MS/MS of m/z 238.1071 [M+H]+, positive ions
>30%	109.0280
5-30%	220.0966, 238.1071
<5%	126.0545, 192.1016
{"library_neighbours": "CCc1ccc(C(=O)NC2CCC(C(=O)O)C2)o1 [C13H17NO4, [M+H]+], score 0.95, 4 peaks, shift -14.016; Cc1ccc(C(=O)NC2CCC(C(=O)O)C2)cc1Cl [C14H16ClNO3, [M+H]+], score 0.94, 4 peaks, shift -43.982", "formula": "C12H15NO4", "smiles": "o1ccc(C)c1C(=O)NC1CCC(C(=O)O)C1", "instrument": "Orbitrap ID-X", "collision_energy": "20% (normalized)"}
